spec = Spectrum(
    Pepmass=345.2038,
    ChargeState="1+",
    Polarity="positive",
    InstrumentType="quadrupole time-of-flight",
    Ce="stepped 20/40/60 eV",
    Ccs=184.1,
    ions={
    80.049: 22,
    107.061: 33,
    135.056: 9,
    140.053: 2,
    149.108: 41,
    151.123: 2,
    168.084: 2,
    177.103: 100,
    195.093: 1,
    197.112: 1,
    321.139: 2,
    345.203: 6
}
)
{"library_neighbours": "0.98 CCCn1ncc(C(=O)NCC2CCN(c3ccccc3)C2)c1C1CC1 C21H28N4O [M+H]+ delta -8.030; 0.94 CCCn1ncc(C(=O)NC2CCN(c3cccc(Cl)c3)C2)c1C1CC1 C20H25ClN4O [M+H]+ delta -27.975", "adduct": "[M+H]+", "candidate_formulas": "C17H24N6O2 (+1.3 ppm), C22H26F2O (+3.9 ppm), C19H30F2OS (-5.9 ppm), C15H23F3N6 (+8.4 ppm); 38 CHNOPSFCl formulas within 10 ppm", "formula": "C17H24N6O2", "precursor_ion": "C17H25N6O2+", "fragments": "177.103 C10H13N2O+, 149.108 C9H13N2+, 107.061 C6H7N2+", "smiles": "CCCn1ncc(C(=O)N2CCCC(c3nc(=O)[nH][nH]3)C2)c1C1CC1"}
